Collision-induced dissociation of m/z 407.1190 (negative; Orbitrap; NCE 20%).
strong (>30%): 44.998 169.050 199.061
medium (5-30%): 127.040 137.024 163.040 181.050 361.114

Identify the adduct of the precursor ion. [M+HCOO]-. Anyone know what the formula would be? C15H22O10. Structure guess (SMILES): OCC1OC(OC2OC=CC3C(O)C4OC4(CO)C23)C(O)C(O)C1O. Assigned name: Catalpol.
